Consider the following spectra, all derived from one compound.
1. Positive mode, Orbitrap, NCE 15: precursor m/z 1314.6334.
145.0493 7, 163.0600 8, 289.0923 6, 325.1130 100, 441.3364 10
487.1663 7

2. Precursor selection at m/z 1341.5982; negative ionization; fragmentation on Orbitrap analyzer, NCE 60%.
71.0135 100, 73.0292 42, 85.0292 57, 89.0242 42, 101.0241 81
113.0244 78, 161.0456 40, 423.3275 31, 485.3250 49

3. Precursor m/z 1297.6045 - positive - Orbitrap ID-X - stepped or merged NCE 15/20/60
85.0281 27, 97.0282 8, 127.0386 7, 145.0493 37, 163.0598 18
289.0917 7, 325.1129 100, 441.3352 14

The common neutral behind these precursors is 1296.5996 from 1314.6334 as [M+NH4]+; 1296.6000 from 1341.5982 as [M+HCOO]-; 1296.5972 from 1297.6045 as [M+H]+.
Question: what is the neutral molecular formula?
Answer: C60H96O30
Question: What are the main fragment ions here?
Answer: from the [M+H]+ precursor, 325.1129 C12H21O10+, 163.0598 C6H11O5+, 145.0493 C6H9O4+, 97.0282 C5H5O2+, 85.0281 C4H5O2+
Question: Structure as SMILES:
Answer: CC1(C)CCC2(C(=O)OC3OC(COC4OC(CO)C(O)C(O)C4OC4OC(CO)C(O)C(O)C4O)C(O)C(OC4OC(CO)C(O)C(O)C4O)C3O)CCC3(C)C(=CCC4C5(C)CCC(O)C(C)(C(=O)OC6OC(CO)C(O)C(O)C6O)C5CCC43C)C2C1
